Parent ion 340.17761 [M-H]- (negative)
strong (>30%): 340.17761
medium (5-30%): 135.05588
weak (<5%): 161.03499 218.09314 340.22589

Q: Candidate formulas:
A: C18H31NOS2 (+0.5 ppm), C18H23N5O2 (-0.8 ppm), C9H25FN9O2P (-1.2 ppm); 15 CHNOPSFCl formulas within 5 ppm
Q: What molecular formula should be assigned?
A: C18H23N5O2
Q: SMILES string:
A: CCn1cnc2c1CCN(C(C)C(=O)Nc1ccc(C(N)=O)cc1)C2
Q: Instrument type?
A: Orbitrap ID-X
Q: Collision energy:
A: NCE 20
